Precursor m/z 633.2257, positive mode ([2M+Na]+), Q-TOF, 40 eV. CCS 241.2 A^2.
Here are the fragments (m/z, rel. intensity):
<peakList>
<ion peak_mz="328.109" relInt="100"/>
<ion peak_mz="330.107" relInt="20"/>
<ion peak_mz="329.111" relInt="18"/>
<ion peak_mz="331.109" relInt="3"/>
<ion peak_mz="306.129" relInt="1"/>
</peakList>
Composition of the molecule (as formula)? C17H20ClNO2. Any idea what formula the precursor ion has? C34H40Cl2N2NaO4+.
